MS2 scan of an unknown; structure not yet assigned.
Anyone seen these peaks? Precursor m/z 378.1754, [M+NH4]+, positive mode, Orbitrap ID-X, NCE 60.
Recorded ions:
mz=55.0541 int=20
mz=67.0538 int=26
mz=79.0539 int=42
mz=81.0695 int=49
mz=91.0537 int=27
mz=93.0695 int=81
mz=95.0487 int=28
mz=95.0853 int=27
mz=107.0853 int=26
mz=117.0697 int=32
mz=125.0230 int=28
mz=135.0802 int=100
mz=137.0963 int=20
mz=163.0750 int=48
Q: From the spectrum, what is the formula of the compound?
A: C16H24O9
Q: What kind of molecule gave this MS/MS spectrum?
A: Terpene glycosides
Q: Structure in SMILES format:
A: CC1CCC2C(C(=O)O)=COC(OC3OC(CO)C(O)C(O)C3O)C12
Q: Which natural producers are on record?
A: Argylia radiata, Nepeta cataria, Pedicularis verticillata, Pedicularis kansuensis and others
